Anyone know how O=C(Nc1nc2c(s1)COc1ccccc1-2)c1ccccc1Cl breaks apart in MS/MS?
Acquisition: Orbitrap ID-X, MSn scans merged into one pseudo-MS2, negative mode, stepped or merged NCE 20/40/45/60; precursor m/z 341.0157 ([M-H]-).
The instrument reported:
57.9751: 34
117.0346: 37
118.0298: 278
144.0449: 35
179.0015: 1000
201.0126: 111
202.0202: 46
341.0155: 587
